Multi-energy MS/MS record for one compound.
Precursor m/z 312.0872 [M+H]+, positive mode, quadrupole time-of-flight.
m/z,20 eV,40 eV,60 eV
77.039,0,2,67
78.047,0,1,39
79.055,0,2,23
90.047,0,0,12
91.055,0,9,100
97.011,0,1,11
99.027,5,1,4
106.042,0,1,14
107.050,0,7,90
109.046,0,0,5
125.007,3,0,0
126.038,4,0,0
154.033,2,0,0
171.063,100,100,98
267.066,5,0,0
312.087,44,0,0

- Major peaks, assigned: 171.063 C9H9F2O+, 90.047 C7H6+, 79.055 C6H7+, 78.047 C6H6+
- Formula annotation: C15H15F2NO2S
- Assigned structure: O=C(Cc1cccs1)NCc1cccc(OCC(F)F)c1
